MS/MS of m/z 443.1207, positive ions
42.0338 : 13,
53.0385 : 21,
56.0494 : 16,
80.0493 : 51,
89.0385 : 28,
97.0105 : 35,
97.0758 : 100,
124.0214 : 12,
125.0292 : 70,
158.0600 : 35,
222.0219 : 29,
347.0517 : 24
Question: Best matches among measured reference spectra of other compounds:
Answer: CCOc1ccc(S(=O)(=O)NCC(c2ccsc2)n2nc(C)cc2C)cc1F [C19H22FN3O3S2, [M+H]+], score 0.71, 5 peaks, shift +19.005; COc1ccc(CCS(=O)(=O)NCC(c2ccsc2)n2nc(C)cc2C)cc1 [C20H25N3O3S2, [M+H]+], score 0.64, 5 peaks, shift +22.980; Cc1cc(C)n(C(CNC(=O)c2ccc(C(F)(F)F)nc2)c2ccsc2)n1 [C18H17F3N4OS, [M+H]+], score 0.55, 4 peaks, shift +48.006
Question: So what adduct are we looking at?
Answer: [M+H]+
Question: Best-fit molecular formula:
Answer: C21H22N4O3S2
Question: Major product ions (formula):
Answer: 347.0517 C16H15N2O3S2+, 222.0219 C10H8NO3S+, 158.0600 C10H8NO+, 125.0292 C6H7NS+, 97.0758 C5H9N2+, 97.0105 C5H5S+, 80.0493 C5H6N+, 56.0494 C3H6N+
Question: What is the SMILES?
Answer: Cc1cc(C)n(C(CNS(=O)(=O)c2ccc(-c3coc(C)n3)cc2)c2cccs2)n1
Question: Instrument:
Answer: Orbitrap ID-X, MSn scans merged into one pseudo-MS2
Question: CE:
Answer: NCE 15/20/30/40/60 merged
